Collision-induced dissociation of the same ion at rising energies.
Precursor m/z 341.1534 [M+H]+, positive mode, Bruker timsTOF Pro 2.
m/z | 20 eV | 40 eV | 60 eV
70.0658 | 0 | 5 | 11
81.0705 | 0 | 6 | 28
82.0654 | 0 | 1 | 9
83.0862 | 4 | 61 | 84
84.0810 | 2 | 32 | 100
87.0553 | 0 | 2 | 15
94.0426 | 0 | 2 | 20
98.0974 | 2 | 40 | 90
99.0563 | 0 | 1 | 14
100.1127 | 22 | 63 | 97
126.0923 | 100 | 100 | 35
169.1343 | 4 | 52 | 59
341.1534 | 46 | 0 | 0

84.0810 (C5H10N+) becomes the base peak at high energy, while 126.0923 (C7H12NO+) holds that role at low energy.
1. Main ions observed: 169.1343 C9H17N2O+; 126.0923 C7H12NO+; 100.1127 C6H14N+; 99.0563 C4H7N2O+; 98.0974 C6H12N+; 94.0426 C6H6O+; 87.0553 C3H7N2O+; 84.0810 C5H10N+
2. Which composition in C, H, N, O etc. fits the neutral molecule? C16H24N2O4S
3. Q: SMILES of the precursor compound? CS(=O)(=O)c1ccc(OCCNC(=O)N2CCCC(C)C2)cc1
